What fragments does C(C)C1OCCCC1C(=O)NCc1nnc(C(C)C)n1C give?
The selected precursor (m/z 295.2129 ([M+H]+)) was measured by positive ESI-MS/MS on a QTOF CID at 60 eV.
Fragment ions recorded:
strong (>30%): 84.0811 110.0715 111.0793 126.1028 138.1029
medium (5-30%): 71.0492 82.0653 84.0559 94.0655 95.0721 155.1294
weak (<5%): 67.0542 80.0503 95.0869 108.0797 122.0706 124.0877
CCS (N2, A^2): 174.3
